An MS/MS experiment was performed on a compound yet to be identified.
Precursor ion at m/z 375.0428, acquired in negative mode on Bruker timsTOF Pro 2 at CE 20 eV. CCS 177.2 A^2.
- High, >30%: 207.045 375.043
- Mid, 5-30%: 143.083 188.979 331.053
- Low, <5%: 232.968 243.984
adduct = [M-H]-
formula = C14H17ClN2O6S
smiles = COCCN1CN(S(=O)(=O)c2cc(C(=O)O)cc(Cl)c2C)CC1=O
